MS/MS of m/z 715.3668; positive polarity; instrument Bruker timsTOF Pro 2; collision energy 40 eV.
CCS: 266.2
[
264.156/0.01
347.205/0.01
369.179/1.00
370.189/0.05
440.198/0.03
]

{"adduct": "[2M+Na]+", "neutral_mass": "346.1893", "formula": "C19H26N2O4", "fragments": "369.179 C19H26N2NaO4+", "rdbe": "8"}
